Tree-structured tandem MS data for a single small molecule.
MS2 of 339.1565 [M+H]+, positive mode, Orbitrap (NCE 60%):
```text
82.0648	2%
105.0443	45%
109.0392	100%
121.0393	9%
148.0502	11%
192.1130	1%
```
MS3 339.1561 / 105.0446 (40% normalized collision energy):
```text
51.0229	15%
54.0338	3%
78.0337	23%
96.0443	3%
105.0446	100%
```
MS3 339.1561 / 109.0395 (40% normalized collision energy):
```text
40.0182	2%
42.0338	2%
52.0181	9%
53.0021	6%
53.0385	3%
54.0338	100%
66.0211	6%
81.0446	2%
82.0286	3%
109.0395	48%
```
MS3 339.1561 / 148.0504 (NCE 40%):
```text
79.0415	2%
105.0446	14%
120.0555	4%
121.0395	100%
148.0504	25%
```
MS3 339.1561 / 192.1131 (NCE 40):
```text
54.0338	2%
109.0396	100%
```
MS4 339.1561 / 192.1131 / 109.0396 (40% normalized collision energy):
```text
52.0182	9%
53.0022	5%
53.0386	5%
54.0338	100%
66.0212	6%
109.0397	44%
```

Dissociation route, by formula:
C17H19N6O2+, minus C11H14N4O2 gives C6H5N2+
C17H19N6O2+, minus C12H14N4O gives C5H5N2O+
C17H19N6O2+, minus C10H13N3O gives C7H6N3O+
C17H19N6O2+, minus C7H5N3O gives C10H14N3O+, minus C5H9N gives C5H5N2O+
Which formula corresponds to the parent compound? C17H18N6O2. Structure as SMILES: Cn1nccc1C(=O)N1CCCCC1c1nc(-c2ccncc2)no1. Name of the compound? 4-{5-[1-(1-METHYL-1H-PYRAZOLE-5-CARBONYL)PIPERIDIN-2-YL]-1,2,4-OXADIAZOL-3-YL}PYRIDINE.
